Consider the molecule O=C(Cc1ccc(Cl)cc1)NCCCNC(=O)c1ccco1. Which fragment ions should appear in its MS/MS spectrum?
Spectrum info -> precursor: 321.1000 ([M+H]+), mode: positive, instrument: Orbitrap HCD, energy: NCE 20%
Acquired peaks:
101.071 (5) "C4H9N2O+"
151.087 (13) "C8H11N2O+"
152.071 (100) "C8H10NO2+"
169.097 (46) "C8H13N2O2+"
209.084 (2) "C11H14ClN2+"
210.068 (38) "C11H13ClNO+"
234.005 (6)
253.074 (7) "C12H14ClN2O2+"
321.101 (39) "C16H18ClN2O3+"
